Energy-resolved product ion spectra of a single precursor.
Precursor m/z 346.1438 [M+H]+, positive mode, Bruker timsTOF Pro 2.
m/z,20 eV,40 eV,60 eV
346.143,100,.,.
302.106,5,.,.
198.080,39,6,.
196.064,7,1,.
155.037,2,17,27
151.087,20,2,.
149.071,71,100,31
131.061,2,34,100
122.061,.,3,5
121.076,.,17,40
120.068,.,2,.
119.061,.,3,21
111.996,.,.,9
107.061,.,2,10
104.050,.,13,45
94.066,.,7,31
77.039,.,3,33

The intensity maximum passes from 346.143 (C17H21ClN5O+) at low energy to 131.061 (C8H7N2+) at high energy.
1. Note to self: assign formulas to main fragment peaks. 198.080 C9H13ClN3+; 155.037 C7H8ClN2+; 151.087 C8H11N2O+; 149.071 C8H9N2O+; 131.061 C8H7N2+; 121.076 C7H9N2+; 119.061 C7H7N2+; 104.050 C7H6N+
2. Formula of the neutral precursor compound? C17H20ClN5O
3. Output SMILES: CC(C)c1ncncc1C(=O)N1CCN(c2ccc(Cl)cn2)CC1
